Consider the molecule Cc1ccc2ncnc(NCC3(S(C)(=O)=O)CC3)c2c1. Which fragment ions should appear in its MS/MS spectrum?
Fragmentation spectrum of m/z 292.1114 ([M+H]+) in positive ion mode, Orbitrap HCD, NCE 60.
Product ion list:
53.0382  17 <C4H5+>
62.9895  30 <CH3OS+>
71.0487  24
81.0001  67 <CH5O2S+>
133.0315  16 <C5H9O2S+>
143.0602  43 <C9H7N2+>
144.0681  21 <C9H8N2+>
160.0869  98 <C9H10N3+>
172.0870  100 <C10H10N3+>
197.1077  32 <C13H13N2+>
198.1028  28 <C12H12N3+>
212.1188  32 <C13H14N3+>
